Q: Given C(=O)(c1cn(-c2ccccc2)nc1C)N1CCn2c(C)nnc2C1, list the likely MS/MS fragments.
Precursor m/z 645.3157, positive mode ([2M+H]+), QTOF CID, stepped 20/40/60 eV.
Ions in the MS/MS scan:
167.1199[26]
185.0710[268]
323.1623[1000]
